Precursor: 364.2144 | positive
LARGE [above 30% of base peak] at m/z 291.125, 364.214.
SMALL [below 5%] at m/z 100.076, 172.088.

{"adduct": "[M+H]+", "candidate_formulas": "C21H25N5O (+3.3 ppm), C16H31FN3O3P (-4.4 ppm), C10H27F2N7O5 (+8.1 ppm), C15H30ClN5O3 (+9.4 ppm), C14H30N5O4P (+9.9 ppm); 30 CHNOPSFCl formulas within 10 ppm", "formula": "C21H25N5O", "precursor_ion": "C21H26N5O+", "fragments": "291.125 C17H15N4O+", "smiles": "CCN(CC)C(=O)c1ccc(NCc2ccc(-n3cncn3)c(C)c2)cc1", "instrument": "Bruker timsTOF Pro 2", "collision_energy": "20 eV", "ccs": "184.6"}
